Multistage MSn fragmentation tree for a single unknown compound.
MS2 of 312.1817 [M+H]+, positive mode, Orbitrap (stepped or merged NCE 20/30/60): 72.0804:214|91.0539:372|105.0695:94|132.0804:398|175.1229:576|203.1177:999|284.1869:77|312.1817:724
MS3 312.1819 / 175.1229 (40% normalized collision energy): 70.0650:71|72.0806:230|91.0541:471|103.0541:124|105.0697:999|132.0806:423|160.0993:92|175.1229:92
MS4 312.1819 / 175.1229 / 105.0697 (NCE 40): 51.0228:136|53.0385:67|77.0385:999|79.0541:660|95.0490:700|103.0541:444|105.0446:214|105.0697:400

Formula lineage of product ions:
C17H22N5O+, minus C6H7N3O gives C11H15N2+, minus C3H6N2 gives C8H9+
FORMULA: C17H21N5O
SMILES: O=C1CN(Cc2nnc3n2CCC3)CCN1Cc1ccccc1
